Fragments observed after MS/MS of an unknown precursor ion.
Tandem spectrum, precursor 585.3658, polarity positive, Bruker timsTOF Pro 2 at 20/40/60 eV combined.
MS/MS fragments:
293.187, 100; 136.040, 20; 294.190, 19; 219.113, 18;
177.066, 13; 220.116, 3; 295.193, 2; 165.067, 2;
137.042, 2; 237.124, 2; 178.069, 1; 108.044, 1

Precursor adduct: [2M+H]+
Which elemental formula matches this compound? C16H24N2O3
Top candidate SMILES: C(C)(C)COC1CCN(C(=O)c2ccn(C)c(=O)c2)CC1
Which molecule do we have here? 1-methyl-4-[4-(2-methylpropoxy)piperidine-1-carbonyl]-1,2-dihydropyridin-2-one
